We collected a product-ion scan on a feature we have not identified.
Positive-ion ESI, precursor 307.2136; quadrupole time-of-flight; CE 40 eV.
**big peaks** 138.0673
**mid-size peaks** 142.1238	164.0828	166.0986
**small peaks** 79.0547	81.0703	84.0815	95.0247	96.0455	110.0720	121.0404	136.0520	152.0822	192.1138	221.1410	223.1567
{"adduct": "[M+H]+", "formula": "C16H26N4O2", "groups": "tertiary amine; aniline nitrogen; piperazine; pyrimidine", "smiles": "CCOc1ccnc(N2CCN(CCC3CCCO3)CC2)n1"}
